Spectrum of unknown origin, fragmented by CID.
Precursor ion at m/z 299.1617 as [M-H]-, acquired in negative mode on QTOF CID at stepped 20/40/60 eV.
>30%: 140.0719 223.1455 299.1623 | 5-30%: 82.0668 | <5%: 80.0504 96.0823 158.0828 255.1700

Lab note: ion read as [M-H]-, so M = 299.1617 + 1.0073 = 300.1690 Da.
The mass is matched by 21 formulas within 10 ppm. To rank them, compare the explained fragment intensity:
C14H24N2O5 +1.5 ppm, 100%
C12H21FN6O2 -6.7 ppm, 98%
C13H25N4O2P -8.4 ppm, 98%
C15H20N6O -2.9 ppm, 95%
C14H25ClN4O -9.0 ppm, 95%
Rather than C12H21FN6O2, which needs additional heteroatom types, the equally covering C14H24N2O5 is selected (+1.5 ppm, RDBE 4).
Peak-by-peak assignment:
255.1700 C13H23N2O3-, loss of carbon dioxide (CO2)
223.1455 C12H19N2O2-, loss of C2H4O3
158.0828 C7H12NO3-, loss of C7H11NO2
140.0719 C7H10NO2-, loss of C7H13NO3
82.0668 C5H8N-, loss of C9H15NO5
The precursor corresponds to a C14H24N2O5 species with structure COCC1(C(=O)O)CCCN1C(=O)CNC(=O)C(C)(C)C.
